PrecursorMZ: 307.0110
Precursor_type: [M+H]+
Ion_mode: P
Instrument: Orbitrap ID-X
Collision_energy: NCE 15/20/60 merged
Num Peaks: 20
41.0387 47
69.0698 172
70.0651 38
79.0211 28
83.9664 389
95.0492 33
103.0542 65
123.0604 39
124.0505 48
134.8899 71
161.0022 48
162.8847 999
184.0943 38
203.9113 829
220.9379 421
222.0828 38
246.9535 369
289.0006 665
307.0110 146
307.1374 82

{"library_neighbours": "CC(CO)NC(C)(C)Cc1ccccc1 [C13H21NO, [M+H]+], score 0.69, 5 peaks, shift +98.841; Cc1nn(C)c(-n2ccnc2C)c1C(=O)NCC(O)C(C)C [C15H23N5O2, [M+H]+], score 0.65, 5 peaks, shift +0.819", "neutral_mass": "306.0038", "formula": "C10H15BrN2O2S", "smiles": "Cc1nsc(Br)c1C(=O)NC(C)CC(C)O"}
